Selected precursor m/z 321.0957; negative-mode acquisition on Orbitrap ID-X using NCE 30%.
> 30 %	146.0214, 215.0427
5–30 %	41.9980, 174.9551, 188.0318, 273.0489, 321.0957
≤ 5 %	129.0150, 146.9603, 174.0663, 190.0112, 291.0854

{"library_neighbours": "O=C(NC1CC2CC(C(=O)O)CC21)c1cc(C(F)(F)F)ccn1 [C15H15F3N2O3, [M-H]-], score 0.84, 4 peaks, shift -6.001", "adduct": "[M-H]-", "neutral_mass": "322.1041", "formula": "C15H13F3N4O", "fragments": "291.0854 C14H10F3N4-, 174.0663 C9H8N3O-, 146.0214 C6H3F3N-, 41.9980 CNO-", "diagnostic_ions": "41.9980 = cyanate", "smiles": "c1cccnc1N1CC(NC(=O)c2ccc(C(F)(F)F)nc2)C1"}
